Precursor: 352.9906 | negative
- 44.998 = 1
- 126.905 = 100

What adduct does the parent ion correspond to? [M-H]-
Q: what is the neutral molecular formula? C12H11IN4O
Loss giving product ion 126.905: C12H10N4O
Name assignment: 2-iodo-N'-[(1-methyl-1H-pyrazol-5-yl)methylene]benzohydrazide
Give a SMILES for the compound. Cn1nccc1C=NNC(=O)c1ccccc1I
MS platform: Orbitrap ID-X
Energy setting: NCE 30%
